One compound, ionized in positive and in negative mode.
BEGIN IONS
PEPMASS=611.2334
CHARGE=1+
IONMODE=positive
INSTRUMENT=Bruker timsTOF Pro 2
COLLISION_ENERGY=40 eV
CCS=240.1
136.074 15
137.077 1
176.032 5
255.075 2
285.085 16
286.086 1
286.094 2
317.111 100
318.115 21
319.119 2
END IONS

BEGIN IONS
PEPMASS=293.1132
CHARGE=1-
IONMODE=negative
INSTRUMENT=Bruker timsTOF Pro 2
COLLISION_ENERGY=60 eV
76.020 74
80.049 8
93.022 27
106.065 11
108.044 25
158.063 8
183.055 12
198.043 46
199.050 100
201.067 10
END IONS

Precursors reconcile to 294.1221 from 611.2334 as [2M+Na]+, 294.1205 from 293.1132 as [M-H]-.
{"formula": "C14H18N2O5", "fragments": "from the [M-H]- precursor, 199.050 C11H7N2O2-, 183.055 C11H7N2O-, 108.044 C6H6NO-, 93.022 C5H3NO-, 76.020 C5H2N-", "name": "2-(methoxymethyl)-1-(6-methoxypyridine-3-carbonyl)pyrrolidine-2-carboxylic acid", "smiles": "O(C)CC1(C(=O)O)CCCN1C(=O)c1ccc(OC)nc1"}
